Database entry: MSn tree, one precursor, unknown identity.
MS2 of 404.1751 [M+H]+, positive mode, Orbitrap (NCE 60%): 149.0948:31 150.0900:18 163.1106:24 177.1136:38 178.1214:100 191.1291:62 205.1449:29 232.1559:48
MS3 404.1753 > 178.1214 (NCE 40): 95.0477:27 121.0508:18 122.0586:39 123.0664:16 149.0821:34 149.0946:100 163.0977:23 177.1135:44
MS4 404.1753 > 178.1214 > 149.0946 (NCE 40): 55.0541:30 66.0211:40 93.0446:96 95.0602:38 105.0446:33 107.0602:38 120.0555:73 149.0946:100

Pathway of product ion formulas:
C19H26N5O3S+ -(C10H12NO3S)-> C9H14N4+ -(CH3N)-> C8H11N3+
Formula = C19H25N5O3S
Smiles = CCC1CN2C=NC(N3CCN(S(=O)(=O)c4cccc(OC)c4)CC3)=CC2=N1
Name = 1-{2-ETHYL-2H,3H-IMIDAZO[1,2-C]PYRIMIDIN-7-YL}-4-(3-METHOXYBENZENESULFONYL)PIPERAZINE
